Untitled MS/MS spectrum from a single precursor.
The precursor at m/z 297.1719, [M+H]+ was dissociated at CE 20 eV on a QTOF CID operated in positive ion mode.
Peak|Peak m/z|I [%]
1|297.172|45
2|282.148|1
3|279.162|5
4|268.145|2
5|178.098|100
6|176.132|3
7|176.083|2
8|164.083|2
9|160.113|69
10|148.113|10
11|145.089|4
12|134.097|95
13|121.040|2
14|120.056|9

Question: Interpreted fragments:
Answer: 178.098 C9H12N3O+, 160.113 C11H14N+, 134.097 C9H12N+
Question: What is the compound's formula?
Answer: C17H20N4O
Question: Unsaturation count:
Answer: 10
Question: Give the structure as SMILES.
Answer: Cc1cnc(C(=O)N2Cc3ccccc3N(C)CC2C)cn1
